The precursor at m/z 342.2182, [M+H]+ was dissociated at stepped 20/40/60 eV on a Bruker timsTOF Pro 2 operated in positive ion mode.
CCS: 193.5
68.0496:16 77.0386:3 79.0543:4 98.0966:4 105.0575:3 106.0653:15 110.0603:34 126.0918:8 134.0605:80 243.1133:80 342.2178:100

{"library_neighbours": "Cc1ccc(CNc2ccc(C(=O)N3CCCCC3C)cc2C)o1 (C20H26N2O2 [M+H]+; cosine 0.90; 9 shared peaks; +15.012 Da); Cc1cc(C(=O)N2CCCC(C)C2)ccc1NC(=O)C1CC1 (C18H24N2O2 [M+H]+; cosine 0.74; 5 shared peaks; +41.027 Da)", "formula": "C20H27N3O2", "fragments": "243.1133 C14H15N2O2+; 134.0605 C8H8NO+; 110.0603 C6H8NO+", "smiles": "C(Nc1ccc(C(=O)N2CCCCC2C)cc1C)c1c(C)noc1C", "name": "N-[(3,5-dimethyl-1,2-oxazol-4-yl)methyl]-2-methyl-4-(2-methylpiperidine-1-carbonyl)aniline"}
